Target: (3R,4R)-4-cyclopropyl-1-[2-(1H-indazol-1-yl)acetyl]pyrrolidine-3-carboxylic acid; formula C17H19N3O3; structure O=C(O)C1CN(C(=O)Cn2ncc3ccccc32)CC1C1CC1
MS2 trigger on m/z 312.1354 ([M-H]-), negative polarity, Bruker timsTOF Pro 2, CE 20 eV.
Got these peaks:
(131.0611,0.148), (154.0863,0.350), (268.1466,0.745), (312.1327,1.000)
